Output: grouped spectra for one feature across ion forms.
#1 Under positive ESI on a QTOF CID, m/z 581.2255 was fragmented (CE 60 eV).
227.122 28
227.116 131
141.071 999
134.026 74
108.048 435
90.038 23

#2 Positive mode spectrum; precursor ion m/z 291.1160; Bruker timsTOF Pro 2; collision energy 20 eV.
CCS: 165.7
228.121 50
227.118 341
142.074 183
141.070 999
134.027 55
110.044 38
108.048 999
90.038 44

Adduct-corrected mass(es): 290.1091 from 581.2255 as [2M+H]+; 290.1087 from 291.1160 as [M+H]+.
Q: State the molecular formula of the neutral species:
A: C15H18N2O2S
Q: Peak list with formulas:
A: from the [2M+H]+ precursor, 141.071 C11H9+; 134.026 C4H8NO2S+; 108.048 C3H10NOS+
Q: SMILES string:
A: CS(=O)CCNC(=O)NCc1ccc2ccccc2c1
